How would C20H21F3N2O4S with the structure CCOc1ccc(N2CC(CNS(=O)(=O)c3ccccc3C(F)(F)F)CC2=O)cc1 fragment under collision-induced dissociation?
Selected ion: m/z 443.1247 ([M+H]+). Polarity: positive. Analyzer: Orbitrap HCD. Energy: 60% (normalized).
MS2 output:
**strong** 122.0597 150.0911
**medium** 84.0441 109.0523 123.0677 125.0150 137.0836 145.0259 148.0756 151.0989 204.1022
**weak** 55.0541 160.0760 176.0706 203.0943 216.1023 280.0882
